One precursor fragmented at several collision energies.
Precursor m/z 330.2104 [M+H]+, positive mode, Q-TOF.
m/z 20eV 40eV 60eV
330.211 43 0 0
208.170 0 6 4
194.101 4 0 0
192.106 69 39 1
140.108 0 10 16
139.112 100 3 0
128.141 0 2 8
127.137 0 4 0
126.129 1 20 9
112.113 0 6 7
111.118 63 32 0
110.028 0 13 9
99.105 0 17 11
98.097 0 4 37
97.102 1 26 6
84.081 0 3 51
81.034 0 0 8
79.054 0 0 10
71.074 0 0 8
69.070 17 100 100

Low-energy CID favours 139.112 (C9H15O+), whereas high-energy CID favours 69.070 (C5H9+).
- Fragment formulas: 192.106 C8H18NO2S+; 140.108 C8H14NO+; 139.112 C9H15O+; 126.129 C8H16N+; 111.118 C8H15+; 99.105 C6H13N+; 98.097 C6H12N+; 97.102 C7H13+
- Best-fit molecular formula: C17H31NO3S
- Canonical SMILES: CCC1(CC)CN(C(=O)CC2CCCCCC2)CCS1(=O)=O
